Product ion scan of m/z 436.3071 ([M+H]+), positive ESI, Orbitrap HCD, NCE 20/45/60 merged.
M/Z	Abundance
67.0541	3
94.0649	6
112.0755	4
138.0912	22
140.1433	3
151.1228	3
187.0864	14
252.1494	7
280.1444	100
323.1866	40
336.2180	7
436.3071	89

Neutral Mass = 435.2998
Precursor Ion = C26H38N5O+
Fragments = 336.2180 C20H26N5+; 323.1866 C19H23N4O+; 280.1444 C17H18N3O+; 252.1494 C16H18N3+; 140.1433 C9H18N+; 138.0912 C8H12NO+; 112.0755 C6H10NO+; 94.0649 C6H8N+
Formula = C26H37N5O
Rdbe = 11
Groups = amide; tertiary amine; aniline nitrogen; benzene ring; piperidine
Smiles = Cc1ccc(-c2ccc(N3CCCC(C(=O)NCCN(C)C4CCCCC4)C3)nn2)cc1
